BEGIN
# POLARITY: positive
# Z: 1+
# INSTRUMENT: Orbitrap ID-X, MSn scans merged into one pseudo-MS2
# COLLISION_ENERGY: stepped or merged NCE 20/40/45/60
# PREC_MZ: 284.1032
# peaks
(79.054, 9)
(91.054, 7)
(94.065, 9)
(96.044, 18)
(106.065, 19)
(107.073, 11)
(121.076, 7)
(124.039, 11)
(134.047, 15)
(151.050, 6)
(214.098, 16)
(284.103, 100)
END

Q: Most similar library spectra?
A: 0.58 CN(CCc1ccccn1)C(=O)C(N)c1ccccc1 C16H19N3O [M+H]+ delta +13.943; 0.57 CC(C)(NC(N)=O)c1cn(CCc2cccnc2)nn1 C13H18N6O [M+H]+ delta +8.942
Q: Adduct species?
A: [M+H]+
Q: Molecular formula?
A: C15H13N3O3
Q: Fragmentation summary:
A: 91.054 C7H7+; 79.054 C6H7+
Q: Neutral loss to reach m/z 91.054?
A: C8H7N3O3
Q: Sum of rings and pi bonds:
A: 11
Q: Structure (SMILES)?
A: Cc1ccc(-n2c(-c3ccc(O)cc3O)n[nH]c2=O)cc1
